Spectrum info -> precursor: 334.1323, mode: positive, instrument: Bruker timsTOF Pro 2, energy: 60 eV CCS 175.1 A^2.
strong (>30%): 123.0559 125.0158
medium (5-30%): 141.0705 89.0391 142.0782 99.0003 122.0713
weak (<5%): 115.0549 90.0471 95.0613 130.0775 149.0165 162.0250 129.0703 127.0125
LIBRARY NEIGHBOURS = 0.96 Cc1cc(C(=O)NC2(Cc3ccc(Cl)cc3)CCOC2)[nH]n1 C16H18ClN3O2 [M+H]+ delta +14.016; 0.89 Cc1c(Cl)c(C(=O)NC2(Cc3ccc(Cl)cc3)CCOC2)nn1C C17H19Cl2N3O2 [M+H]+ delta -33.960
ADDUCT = [M+H]+
NEUTRAL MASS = 333.1244
FORMULA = C17H20ClN3O2
FRAGMENTS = 142.0782 C11H10+, 141.0705 C11H9+, 125.0158 C7H6Cl+, 123.0559 C6H7N2O+, 122.0713 C6H8N3+, 89.0391 C7H5+
GROUPS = amide, benzene ring, pyrazole, aryl chloride
SMILES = Cc1cn(C)nc1C(=O)NC1(Cc2ccc(Cl)cc2)CCOC1
